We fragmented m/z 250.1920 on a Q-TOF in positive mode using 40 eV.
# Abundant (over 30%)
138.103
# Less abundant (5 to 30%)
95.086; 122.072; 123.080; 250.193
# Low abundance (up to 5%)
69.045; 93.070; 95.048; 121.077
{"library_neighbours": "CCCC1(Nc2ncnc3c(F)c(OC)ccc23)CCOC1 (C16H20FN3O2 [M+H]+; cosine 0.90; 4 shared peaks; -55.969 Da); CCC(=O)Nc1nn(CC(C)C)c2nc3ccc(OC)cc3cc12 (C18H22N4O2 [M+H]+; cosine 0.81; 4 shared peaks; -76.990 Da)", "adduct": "[M+H]+", "formula": "C14H23N3O", "smiles": "CC(C)c1nccc(NC2CCCCC2CO)n1"}
